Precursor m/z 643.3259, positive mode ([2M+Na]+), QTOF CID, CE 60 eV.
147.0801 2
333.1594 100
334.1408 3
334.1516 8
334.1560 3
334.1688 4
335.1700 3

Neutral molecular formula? C19H22N2O2. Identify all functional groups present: amide, benzene ring, pyridine. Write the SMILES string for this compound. Cc1cc(=O)c(C(=O)N2CCc3cc(C(C)(C)C)ccc32)c[nH]1. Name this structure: 5-(5-tert-butyl-2,3-dihydro-1H-indole-1-carbonyl)-2-methyl-1,4-dihydropyridin-4-one.
